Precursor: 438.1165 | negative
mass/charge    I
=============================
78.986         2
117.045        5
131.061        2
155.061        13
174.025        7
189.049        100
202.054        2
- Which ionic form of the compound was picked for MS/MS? [M+HCOO]-
- Formulas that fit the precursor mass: C18H23N3O3S2 (+0.5 ppm), C11H20F4N5O4P (-1.5 ppm), C15H25Cl2N5OS (+6.6 ppm), C21H17ClFN5 (+6.7 ppm); 140 CHNOPSFCl formulas within 10 ppm
- Give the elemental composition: C18H23N3O3S2
- Peak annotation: 189.049 C10H9N2S-
- Contained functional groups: sulfone; urea; pyridine; thiophene
- Resolved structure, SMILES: Cc1cc(-c2ncccc2NC(=O)NC2CCC(S(C)(=O)=O)CC2)cs1
- Identified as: 1-(4-methanesulfonylcyclohexyl)-3-[2-(5-methylthiophen-3-yl)pyridin-3-yl]urea
- Instrument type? Bruker timsTOF Pro 2
- Which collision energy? 40 eV
- Collision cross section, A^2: 201.2
